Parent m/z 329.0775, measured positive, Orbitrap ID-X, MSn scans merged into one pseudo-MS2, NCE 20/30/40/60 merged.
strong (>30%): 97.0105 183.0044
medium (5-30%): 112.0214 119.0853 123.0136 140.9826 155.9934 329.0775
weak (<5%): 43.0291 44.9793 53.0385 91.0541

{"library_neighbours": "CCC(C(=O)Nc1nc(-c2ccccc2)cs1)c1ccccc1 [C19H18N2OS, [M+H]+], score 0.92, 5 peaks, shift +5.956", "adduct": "[M+H]+", "neutral_mass": "328.0704", "formula": "C17H16N2OS2", "smiles": "Cc1ccc(CC(=O)Nc2nc(-c3cccs3)cs2)c(C)c1"}
